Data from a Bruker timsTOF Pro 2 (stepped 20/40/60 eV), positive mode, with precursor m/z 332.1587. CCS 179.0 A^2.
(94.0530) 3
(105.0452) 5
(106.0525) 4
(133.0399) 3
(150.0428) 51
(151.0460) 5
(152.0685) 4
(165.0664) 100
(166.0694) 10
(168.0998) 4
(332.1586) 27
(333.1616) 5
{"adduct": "[M+H]+", "formula": "C15H20F3N3O2", "fragments": "168.0998 C7H13F3N+; 165.0664 C8H9N2O2+; 152.0685 C6H9F3N+; 150.0428 C7H6N2O2+; 106.0525 C6H6N2+; 105.0452 C6H5N2+", "smiles": "c1(C)cnc(OC)c(NC(=O)N2CCC(C(F)(F)F)C2(C)C)c1"}
